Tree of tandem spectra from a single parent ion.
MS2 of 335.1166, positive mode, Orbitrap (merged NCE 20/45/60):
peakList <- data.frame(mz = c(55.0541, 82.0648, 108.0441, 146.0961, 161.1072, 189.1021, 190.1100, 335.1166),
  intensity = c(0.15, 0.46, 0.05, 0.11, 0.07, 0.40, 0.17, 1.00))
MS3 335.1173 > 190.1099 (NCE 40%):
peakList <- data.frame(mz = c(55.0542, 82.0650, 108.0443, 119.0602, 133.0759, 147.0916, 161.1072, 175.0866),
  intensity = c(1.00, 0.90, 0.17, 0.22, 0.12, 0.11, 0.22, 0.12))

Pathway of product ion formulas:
C15H19N4O3S+ -(C4H5N2O2S)-> C11H14N2O+
Q: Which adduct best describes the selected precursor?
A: [M+H]+
Q: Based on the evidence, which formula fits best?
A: C15H18N4O3S
Q: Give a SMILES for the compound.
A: Cn1cc(S(=O)(=O)Nc2ccc(N3CCCCC3=O)cc2)cn1
